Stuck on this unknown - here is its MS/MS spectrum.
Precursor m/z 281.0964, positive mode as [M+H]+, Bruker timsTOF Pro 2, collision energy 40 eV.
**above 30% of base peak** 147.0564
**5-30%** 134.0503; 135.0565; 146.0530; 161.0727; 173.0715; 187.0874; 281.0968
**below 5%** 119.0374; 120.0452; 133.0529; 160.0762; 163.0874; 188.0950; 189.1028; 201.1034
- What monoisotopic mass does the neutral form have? 280.0882
- Give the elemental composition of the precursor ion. C13H17N2O3S+
- Top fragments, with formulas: 201.1034 C12H13N2O+; 189.1028 C11H13N2O+; 188.0950 C11H12N2O+; 187.0874 C11H11N2O+; 173.0715 C10H9N2O+; 147.0564 C8H7N2O+; 135.0565 C7H7N2O+
- Any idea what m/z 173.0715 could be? C10H9N2O+
- Interpret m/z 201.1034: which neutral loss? CH4O2S
- Best-fit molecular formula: C13H16N2O3S
- Number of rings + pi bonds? 7
- Groups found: aniline nitrogen; benzene ring
- Enter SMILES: CC1CCN(c2nc3ccccc3o2)CCS1(=O)=O
